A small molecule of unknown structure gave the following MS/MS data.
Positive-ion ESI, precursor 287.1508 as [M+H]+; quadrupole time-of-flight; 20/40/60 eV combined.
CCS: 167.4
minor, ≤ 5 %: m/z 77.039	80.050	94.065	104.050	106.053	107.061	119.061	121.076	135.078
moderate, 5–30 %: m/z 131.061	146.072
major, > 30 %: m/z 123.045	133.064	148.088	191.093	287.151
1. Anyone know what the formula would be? C15H18N4O2
2. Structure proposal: Cc1cc(C)c(C(=O)N2CCCC2c2ccc(N)nn2)o1
